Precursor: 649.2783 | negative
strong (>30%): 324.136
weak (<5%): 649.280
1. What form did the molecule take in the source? [2M-H]-
2. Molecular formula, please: C18H19N3O3
3. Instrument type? Bruker timsTOF Pro 2
4. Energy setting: 20 eV
5. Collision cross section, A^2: 243.5
